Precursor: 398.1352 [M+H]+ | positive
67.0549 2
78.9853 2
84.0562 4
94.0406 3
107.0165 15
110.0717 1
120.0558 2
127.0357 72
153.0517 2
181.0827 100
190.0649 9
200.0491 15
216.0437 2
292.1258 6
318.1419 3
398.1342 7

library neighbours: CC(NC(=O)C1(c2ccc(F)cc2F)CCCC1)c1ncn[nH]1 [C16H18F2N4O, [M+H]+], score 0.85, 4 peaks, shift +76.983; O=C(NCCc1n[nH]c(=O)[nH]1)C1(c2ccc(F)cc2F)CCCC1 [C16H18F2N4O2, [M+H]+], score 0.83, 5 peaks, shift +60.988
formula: C18H21F2N3O3S
smiles: CS(=O)(=O)CCn1ccc(NC(=O)C2(c3cc(F)cc(F)c3)CCCC2)n1
instrument: Bruker timsTOF Pro 2
collision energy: 40 eV
ccs: 193.8
